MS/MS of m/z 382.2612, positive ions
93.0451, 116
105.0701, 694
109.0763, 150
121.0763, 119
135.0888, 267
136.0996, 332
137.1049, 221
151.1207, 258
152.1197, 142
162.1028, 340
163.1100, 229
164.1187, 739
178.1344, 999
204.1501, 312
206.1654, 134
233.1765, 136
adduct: [M+H]+
formula: C22H31N5O
fragments: 178.1344 C10H16N3+, 164.1187 C9H14N3+, 105.0701 C8H9+
smiles: Cc1ccc(CNC(=O)CN2CCN(c3cc(C)nc(C(C)C)n3)CC2)cc1
instrument: Bruker timsTOF Pro 2
collision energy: 60 eV
ccs: 209.6
